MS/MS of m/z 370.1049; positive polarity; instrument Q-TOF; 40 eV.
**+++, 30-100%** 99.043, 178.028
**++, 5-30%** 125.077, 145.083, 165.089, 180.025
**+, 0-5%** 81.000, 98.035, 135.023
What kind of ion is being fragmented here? [M+H]+. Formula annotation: C13H18F3N3O4S. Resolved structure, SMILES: CS(=O)(=O)Cc1noc(NC(=O)CC2CCC(C(F)(F)F)CC2)n1.
